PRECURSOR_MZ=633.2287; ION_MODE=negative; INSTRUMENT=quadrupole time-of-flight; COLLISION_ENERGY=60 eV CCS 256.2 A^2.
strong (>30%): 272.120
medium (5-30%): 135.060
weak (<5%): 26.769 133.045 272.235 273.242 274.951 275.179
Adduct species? [2M-H]-
Give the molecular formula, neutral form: C16H16FN3O3
Deduce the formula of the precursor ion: C32H31F2N6O6-
Main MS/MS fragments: 272.120 C15H15FN3O-; 135.060 C9H8F-
What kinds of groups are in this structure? carboxylic acid, amide, benzene ring, pyrazole, aryl fluoride
Predicted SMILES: Cn1nccc1C(NC(=O)C1CCc2cc(F)ccc21)C(=O)O
